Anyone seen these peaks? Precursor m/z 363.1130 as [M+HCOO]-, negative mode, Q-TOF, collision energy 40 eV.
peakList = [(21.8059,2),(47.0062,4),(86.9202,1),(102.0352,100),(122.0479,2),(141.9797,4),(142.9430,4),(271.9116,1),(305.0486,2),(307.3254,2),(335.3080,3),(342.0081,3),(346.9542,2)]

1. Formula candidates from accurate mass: C15H18N4O2S (-0.8 ppm), C9H17F3N4O5 (-1.0 ppm), C10H13F3N8O (-5.2 ppm), C11H20F2O8 (+6.8 ppm), C9H20F2N4O4S (-8.0 ppm); 57 CHNOPSFCl formulas within 10 ppm
2. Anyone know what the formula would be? C15H18N4O2S
3. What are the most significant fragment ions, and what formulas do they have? 102.0352 C7H4N-
4. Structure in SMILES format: c1ccc(S(=O)(=O)N(CCC(C)C)c2cn[nH]c2)cc1C#N
